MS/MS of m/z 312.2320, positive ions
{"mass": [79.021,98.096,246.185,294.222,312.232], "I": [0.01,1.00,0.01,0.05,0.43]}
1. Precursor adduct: [M+H]+
2. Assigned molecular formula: C21H29NO
3. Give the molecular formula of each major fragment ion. 294.222 C21H28N+; 98.096 C6H12N+
4. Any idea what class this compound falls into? Amines
5. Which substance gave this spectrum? biperiden
6. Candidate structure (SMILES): C1C2C=CC(C2)C1C(O)(CCN1CCCCC1)c1ccccc1
7. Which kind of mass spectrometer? Orbitrap ID-X
8. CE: 20% (normalized)
